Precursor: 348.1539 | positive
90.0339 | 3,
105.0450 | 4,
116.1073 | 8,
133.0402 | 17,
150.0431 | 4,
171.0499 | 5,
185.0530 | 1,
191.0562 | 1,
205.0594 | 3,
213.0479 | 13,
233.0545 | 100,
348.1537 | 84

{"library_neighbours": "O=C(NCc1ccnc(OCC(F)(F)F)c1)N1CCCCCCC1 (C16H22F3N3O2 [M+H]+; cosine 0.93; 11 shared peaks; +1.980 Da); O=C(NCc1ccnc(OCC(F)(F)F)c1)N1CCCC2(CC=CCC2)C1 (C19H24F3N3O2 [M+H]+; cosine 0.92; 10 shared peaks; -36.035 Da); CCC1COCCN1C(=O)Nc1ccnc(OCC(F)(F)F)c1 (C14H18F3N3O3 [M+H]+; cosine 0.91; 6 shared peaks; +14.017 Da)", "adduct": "[M+H]+", "candidate_formulas": "C8H20F3N9OS (+0.8 ppm), C15H20F3N3O3 (+2.7 ppm), C9H21F3N7O2P (+5.7 ppm); 62 CHNOPSFCl formulas within 10 ppm", "formula": "C15H20F3N3O3", "fragments": "233.0545 C9H8F3N2O2+; 205.0594 C8H8F3N2O+; 116.1073 C6H14NO+; 105.0450 C6H5N2+; 90.0339 C6H4N+", "smiles": "CCC1CN(C(=O)NCc2ccnc(OCC(F)(F)F)c2)CCO1", "instrument": "Bruker timsTOF Pro 2", "collision_energy": "stepped 20/40/60 eV", "ccs": "183.2"}
